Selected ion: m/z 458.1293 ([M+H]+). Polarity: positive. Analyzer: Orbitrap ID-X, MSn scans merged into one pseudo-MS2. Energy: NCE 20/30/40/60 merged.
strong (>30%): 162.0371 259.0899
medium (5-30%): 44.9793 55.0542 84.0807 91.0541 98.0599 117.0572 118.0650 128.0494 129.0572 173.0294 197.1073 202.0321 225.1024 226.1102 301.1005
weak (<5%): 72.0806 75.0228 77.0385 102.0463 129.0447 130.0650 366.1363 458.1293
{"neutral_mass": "457.1227", "precursor_ion": "C23H25ClN3O3S+", "fragments": "301.1005 C16H17N2O2S+; 259.0899 C14H15N2OS+; 202.0321 C11H8NOS+; 162.0371 C9H8NS+; 118.0650 C8H8N+; 91.0541 C7H7+; 84.0807 C5H10N+; 55.0542 C4H7+", "formula": "C23H24ClN3O3S", "rdbe": "13", "groups": "amide, methoxy, thioether, benzene ring, indole, pyrrolidine, aryl chloride", "smiles": "COc1ccc(Cl)cc1NC(=O)CSc1cn(CC(=O)N2CCCC2)c2ccccc12"}
